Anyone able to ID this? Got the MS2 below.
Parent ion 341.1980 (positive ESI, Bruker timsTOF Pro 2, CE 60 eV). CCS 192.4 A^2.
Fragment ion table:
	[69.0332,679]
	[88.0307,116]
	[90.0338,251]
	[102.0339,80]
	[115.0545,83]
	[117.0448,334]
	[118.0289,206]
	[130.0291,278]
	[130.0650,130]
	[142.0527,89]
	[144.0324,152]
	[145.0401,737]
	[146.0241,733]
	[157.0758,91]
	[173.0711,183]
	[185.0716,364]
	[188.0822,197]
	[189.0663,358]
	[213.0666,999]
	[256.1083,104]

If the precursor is [M+H]+, then M = 341.1980 - 1.0073 = 340.1907 Da.
Of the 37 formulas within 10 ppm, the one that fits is C19H24N4O2 (+2.3 ppm, RDBE 10).
Explaining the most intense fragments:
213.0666 C12H9N2O2+, loss of C7H16N2
188.0822 C10H10N3O+, loss of C9H15NO
185.0716 C11H9N2O+, loss of C8H16N2O
173.0711 C10H9N2O+, loss of C9H16N2O
145.0401 C8H5N2O+, loss of C11H20N2O
130.0291 C8H4NO+, loss of C11H21N3O
118.0289 C7H4NO+, loss of C12H21N3O
117.0448 C7H5N2+, loss of C12H20N2O2
90.0338 C6H4N+, loss of C13H21N3O2
Annotated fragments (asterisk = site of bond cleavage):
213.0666 *C(=O)c1cccc(-c2noc(C3CC3)n2)c1
185.0716 *c1cccc(-c2noc(C3CC3)n2)c1
145.0401 *c1cccc(-c2noc(*)n2)c1
130.0291 *CNC(=O)c1cccc(*)c1
Identity: N-{2-[cyclopropyl(ethyl)amino]ethyl}-3-(5-cyclopropyl-1,2,4-oxadiazol-3-yl)benzamide, C19H24N4O2, structure CCN(CCNC(=O)c1cccc(-c2noc(C3CC3)n2)c1)C1CC1.
